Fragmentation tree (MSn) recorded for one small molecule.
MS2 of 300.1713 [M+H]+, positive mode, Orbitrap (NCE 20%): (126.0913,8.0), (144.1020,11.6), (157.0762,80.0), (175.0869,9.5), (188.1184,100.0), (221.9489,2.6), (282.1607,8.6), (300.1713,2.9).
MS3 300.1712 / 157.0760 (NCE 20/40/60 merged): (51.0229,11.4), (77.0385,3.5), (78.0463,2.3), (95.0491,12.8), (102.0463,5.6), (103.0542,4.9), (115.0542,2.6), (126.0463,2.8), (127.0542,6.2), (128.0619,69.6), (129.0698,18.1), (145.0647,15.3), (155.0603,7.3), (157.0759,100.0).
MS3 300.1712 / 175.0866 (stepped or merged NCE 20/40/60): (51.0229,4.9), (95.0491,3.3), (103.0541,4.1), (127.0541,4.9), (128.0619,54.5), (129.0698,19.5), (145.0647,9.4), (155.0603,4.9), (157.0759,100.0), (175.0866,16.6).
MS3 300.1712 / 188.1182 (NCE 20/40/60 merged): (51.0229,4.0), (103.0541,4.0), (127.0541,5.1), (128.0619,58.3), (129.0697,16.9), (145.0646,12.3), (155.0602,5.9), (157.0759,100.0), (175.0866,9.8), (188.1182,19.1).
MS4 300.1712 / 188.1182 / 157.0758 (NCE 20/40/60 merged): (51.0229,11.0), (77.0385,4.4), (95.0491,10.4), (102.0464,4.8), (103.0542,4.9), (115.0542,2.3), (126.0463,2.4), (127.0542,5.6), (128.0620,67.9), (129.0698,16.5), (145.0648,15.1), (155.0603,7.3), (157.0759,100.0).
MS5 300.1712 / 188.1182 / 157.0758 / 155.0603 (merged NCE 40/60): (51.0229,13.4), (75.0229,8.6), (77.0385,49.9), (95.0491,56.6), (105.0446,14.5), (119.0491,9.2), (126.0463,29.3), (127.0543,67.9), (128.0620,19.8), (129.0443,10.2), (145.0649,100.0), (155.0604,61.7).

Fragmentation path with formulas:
C17H22N3O2+, minus C7H13NO2 gives C10H9N2+
C17H22N3O2+, minus C6H8O2 gives C11H14N3+, minus CH5N gives C10H9N2+, minus H2 gives C10H7N2+
{"formula": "C17H21N3O2", "smiles": "CN(Cc1cc(-c2ccccc2)n[nH]1)C(=O)C1(O)CCCC1"}
